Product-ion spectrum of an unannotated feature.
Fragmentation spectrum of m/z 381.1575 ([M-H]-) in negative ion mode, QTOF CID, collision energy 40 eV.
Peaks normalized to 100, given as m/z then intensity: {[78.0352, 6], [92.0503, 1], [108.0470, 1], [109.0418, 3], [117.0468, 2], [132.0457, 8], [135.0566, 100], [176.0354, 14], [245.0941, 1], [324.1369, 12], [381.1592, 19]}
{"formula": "C20H22N4O4", "smiles": "CNC(=O)c1ccc(C(=O)Nc2ccc(C)c(C(=O)N3CCOCC3)c2)cn1", "name": "N2-methyl-N5-[4-methyl-3-(morpholine-4-carbonyl)phenyl]pyridine-2,5-dicarboxamide"}
